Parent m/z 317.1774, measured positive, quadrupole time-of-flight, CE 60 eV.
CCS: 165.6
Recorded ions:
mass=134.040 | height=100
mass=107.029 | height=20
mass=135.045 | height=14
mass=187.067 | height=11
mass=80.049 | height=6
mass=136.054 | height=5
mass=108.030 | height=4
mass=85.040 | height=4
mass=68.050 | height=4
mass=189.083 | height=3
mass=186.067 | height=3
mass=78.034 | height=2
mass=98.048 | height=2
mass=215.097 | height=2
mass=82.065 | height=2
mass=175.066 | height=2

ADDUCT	[M+H]+
FORMULA	C17H21FN4O
SMILES	CC(C)N1C(=O)NC2CN(Cc3cc(F)ccc3C#N)CCC21
